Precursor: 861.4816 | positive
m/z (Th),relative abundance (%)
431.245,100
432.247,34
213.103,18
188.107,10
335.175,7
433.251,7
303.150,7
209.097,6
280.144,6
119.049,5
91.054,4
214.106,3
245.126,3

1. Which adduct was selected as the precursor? [2M+H]+
2. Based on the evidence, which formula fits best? C26H30N4O2
3. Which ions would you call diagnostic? 91.054 = benzyl/tropylium
4. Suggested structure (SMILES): Cc1cc(C)n(Cc2cccc(C(=O)N3CC4OCCN(Cc5ccccc5)C4C3)c2)n1
5. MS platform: Bruker timsTOF Pro 2
6. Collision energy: 60 eV
7. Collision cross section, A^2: 289.8
